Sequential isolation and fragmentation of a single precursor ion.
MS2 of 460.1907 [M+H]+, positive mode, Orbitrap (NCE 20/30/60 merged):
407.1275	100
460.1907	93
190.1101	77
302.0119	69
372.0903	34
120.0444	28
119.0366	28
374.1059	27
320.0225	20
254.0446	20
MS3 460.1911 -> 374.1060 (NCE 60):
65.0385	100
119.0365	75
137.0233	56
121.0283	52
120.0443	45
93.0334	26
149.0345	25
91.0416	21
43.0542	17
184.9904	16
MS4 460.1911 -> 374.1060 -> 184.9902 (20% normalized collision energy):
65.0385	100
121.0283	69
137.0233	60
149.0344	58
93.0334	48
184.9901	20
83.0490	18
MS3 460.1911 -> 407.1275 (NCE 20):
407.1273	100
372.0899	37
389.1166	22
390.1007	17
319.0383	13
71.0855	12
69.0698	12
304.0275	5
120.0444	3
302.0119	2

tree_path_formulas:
C23H30N3O5S+ -(C4H10N2)-> C19H20NO5S+ -(C12H15NO)-> C7H5O4S+
C23H30N3O5S+ -(CH9O2)-> C22H21N3O3S+
1. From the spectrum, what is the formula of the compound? C23H29N3O5S
2. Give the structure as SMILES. c1cc(NS(=O)(=O)c2ccc(OCCC(C)C)c(C(N)=O)c2)ccc1C(=O)N1CCCC1
